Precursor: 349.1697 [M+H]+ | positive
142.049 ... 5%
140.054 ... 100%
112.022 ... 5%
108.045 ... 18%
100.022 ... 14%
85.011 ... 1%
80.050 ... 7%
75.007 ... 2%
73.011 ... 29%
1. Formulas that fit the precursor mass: C17H24N4O2S (+1.2 ppm), C10H21FN10OS (+5.7 ppm), C18H25N2O3P (+6.2 ppm), C16H29Cl2F3 (+7.4 ppm); 57 CHNOPSFCl formulas within 10 ppm
2. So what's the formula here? C17H24N4O2S
3. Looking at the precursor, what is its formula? C17H25N4O2S+
4. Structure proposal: O(c1ncccc1CNC(=O)NC(C)(C)c1ncc(C)s1)C(C)C
5. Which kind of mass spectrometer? Bruker timsTOF Pro 2
6. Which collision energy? 60 eV
7. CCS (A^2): 184.0
